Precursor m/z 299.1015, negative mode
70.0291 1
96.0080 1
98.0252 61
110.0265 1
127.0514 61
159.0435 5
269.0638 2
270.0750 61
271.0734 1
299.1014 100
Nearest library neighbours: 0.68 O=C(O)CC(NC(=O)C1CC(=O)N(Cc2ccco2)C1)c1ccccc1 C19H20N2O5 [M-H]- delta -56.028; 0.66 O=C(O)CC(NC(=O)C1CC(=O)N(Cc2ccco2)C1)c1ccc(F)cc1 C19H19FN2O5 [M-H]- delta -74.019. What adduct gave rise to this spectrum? [M-H]-. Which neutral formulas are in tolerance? C14H15F3N2O2 (+0.7 ppm), C15H19F2O2P (-1.0 ppm), C11H17ClN6O2 (-4.6 ppm); 42 CHNOPSFCl formulas within 10 ppm. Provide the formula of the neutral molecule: C14H15F3N2O2. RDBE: 7. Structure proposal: Cc1cc(C(F)(F)F)ccc1CNC(=O)C1CNC(=O)C1. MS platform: Bruker timsTOF Pro 2. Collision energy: stepped 20/40/60 eV. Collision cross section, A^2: 169.3.
